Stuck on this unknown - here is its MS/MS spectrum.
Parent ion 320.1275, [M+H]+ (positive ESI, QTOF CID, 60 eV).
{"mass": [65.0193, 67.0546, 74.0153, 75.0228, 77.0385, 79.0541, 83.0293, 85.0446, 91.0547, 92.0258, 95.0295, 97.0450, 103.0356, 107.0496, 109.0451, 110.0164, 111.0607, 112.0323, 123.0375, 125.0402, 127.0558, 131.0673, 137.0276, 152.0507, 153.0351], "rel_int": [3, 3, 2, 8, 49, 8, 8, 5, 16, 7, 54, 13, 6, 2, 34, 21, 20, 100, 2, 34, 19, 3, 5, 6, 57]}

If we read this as [M+H]+, the neutral should be 320.1275 - 1.0073 = 319.1202 Da.
Mass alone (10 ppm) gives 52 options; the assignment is C15H17F4NO2, error +2.1 ppm, RDBE 6.
Peak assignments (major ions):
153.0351 C8H6FO2+, loss of C7H12F3N
112.0323 C6H5FO+, loss of C9H13F3NO
109.0451 C7H6F+, loss of C8H12F3NO2; fluorobenzyl
95.0295 C6H4F+, loss of C9H14F3NO2
77.0385 C6H5+, loss of C9H13F4NO2; phenyl
Parts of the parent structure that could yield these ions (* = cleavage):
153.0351 *C(=O)c1ccc(OC)c(F)c1
112.0323 *Oc1ccc(*)cc1F
95.0295 *c1ccc(*)c(F)c1
The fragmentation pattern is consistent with COc1ccc(C(=O)NC2CCCC(C(F)(F)F)C2)cc1F, formula C15H17F4NO2.
